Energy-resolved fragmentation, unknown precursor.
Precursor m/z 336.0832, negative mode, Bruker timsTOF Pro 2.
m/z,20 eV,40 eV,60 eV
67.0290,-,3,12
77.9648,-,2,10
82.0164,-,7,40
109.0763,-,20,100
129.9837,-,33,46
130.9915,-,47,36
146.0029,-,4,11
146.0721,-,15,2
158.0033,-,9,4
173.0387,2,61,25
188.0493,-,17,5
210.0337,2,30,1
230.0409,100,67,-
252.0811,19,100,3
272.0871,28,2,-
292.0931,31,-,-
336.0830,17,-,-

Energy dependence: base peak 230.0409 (C8H9FN3O2S-) at low CE -> 109.0763 (C6H9N2-) at high CE.
{"adduct": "[M-H]-", "fragments": "292.0931 C11H16F2N3O2S-, 272.0871 C11H15FN3O2S-, 252.0811 C11H14N3O2S-, 230.0409 C8H9FN3O2S-, 210.0337 C8H8N3O2S-, 173.0387 C6H9N2O2S-, 146.0029 C3H4N3O2S-, 129.9837 C3H2N2O2S-", "formula": "C12H17F2N3O4S", "name": "4,4-difluoro-1-{[1-(propan-2-yl)-1H-imidazol-4-yl]sulfonyl}piperidine-3-carboxylic acid", "smiles": "CC(C)n1cnc(S(=O)(=O)N2CCC(F)(F)C(C(=O)O)C2)c1"}
